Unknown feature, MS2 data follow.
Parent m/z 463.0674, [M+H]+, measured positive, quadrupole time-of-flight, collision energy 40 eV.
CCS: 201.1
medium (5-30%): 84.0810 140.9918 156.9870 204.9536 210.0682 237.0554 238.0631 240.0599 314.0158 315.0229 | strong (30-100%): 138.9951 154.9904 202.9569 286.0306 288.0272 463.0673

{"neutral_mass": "462.0587", "precursor_ion": "C20H20ClN4O3S2+", "diagnostic_ions": "84.0810 = tetrahydropyridinium (piperidine type)", "formula": "C20H19ClN4O3S2", "rdbe": "13", "smiles": "O=C(Nc1nc(-c2ccccn2)cs1)c1cc(S(=O)(=O)N2CCCCC2)ccc1Cl"}
